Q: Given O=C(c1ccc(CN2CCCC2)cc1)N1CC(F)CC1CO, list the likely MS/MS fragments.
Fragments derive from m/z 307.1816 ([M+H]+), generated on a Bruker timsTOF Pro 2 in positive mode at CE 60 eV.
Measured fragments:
**High** 90.0464 [C7H6+]	91.0539 [C7H7+]	105.0700	118.0444 [C5H7FO2+]	155.0722 [C11H9N+]
